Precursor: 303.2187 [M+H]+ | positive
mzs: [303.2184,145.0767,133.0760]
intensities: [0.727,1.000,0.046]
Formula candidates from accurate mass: C14H27FN4O2 (-1.3 ppm), C17H26N4O (+2.5 ppm), C12H26F4N4 (+6.8 ppm); 9 CHNOPSFCl formulas within 10 ppm
Which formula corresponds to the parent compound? C17H26N4O
Assign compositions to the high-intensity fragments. 145.0767 C9H9N2+; 133.0760 C8H9N2+
Structure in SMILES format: Cc1cccn2c(CNC3(CCO)CCN(C)CC3)cnc12
Instrument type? Bruker timsTOF Pro 2
Energy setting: 20 eV
CCS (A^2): 172.9
